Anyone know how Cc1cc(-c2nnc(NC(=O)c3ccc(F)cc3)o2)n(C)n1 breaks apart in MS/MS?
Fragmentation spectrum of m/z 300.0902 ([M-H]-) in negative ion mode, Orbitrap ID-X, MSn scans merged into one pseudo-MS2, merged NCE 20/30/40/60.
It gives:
41.998:12[CNO-] 54.035:5 95.030:13[C6H4F-] 106.041:9 120.025:7[C7H3FN-] 163.031:100 163.062:17[C7H7N4O-] 300.089:19[C14H11FN5O2-]
